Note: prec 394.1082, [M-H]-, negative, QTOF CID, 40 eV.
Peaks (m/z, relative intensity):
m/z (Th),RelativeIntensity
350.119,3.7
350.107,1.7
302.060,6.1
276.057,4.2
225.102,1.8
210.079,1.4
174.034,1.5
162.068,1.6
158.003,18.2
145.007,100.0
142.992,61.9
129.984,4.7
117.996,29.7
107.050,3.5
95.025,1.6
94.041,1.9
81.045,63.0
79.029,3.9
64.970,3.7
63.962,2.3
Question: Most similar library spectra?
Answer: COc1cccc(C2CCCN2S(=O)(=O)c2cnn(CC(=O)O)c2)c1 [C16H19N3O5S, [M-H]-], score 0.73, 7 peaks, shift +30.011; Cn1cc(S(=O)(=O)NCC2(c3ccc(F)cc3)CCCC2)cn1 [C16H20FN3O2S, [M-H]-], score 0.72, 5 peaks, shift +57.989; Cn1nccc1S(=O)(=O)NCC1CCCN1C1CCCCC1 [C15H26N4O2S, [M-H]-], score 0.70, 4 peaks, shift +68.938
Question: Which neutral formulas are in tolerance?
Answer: C17H21N3O6S (+0.9 ppm), C12H22ClF4N5OS (-3.8 ppm), C10H24ClFN5O6P (+4.6 ppm), C14H23ClFN5O3S (-10.0 ppm); 149 CHNOPSFCl formulas within 10 ppm
Question: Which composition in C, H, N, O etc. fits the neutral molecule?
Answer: C17H21N3O6S
Question: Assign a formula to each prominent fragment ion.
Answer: 145.007 C4H5N2O2S-; 142.992 C4H3N2O2S-; 81.045 C4H5N2-
Question: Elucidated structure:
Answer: COc1ccc(C2CCCN2S(=O)(=O)c2cnn(CC(=O)O)c2)c(OC)c1
